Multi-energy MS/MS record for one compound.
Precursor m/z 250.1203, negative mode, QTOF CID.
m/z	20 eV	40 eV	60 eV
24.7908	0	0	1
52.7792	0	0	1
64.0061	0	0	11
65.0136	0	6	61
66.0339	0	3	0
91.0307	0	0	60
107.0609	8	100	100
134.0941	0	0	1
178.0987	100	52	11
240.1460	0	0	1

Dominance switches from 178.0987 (C9H12N3O-) to 107.0609 (C6H7N2-) across the collision energy range.
{"adduct": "[M-H]-", "fragments": "178.0987 C9H12N3O-, 107.0609 C6H7N2-, 91.0307 C5H3N2-, 65.0136 C3HN2-", "formula": "C12H17N3O3", "smiles": "O=C(c1cc(C2CC2)[nH]n1)N(CC)CCC(=O)O", "name": "3-[1-(5-cyclopropyl-1H-pyrazol-3-yl)-N-ethylformamido]propanoic acid"}
